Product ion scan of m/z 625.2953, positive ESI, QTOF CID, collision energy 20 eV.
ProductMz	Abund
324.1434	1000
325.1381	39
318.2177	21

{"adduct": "[2M+Na]+", "formula": "C14H23NO6"}
